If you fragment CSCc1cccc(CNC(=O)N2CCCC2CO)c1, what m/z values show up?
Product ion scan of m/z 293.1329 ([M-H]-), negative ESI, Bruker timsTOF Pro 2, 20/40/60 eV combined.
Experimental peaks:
[144.046, 999] = C9H6NO-; [293.133, 873] = C15H21N2O2S-; [192.048, 365] = C10H10NOS-; [177.025, 186] = C9H7NOS-; [164.054, 154] = C9H10NS-; [100.077, 97] = C5H10NO-; [278.109, 85] = C14H18N2O2S-; [98.061, 58] = C5H8NO-
